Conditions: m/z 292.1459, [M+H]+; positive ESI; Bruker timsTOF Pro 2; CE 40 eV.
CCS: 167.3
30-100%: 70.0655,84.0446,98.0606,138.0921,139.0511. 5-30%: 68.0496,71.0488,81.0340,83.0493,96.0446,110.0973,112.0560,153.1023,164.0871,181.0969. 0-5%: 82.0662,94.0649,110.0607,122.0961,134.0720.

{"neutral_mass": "291.1383", "precursor_ion": "C15H19FN3O2+", "fragments": "181.0969 C9H13N2O2+, 139.0511 C6H7N2O2+, 98.0606 C5H8NO+, 84.0446 C4H6NO+, 70.0655 C4H8N+", "formula": "C15H18FN3O2", "groups": "lactam, urea, benzene ring, aryl fluoride", "smiles": "C=CCNC(=O)NC1CCCN(c2cccc(F)c2)C1=O"}
